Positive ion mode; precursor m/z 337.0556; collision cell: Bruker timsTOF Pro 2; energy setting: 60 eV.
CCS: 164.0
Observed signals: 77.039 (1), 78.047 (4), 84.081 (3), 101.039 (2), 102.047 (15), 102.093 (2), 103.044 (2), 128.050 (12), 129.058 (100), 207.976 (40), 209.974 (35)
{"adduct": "[M+H]+", "neutral_mass": "336.0473", "precursor_ion": "C15H18BrN2O2+", "fragments": "207.976 C9H7BrN+; 129.058 C9H7N+; 128.050 C9H6N+", "formula": "C15H17BrN2O2", "rdbe": "8", "groups": "amide, alcohol, benzene ring, indole, aryl bromide", "smiles": "O=C(Cc1c[nH]c2cccc(Br)c12)N(CCO)C1CC1"}
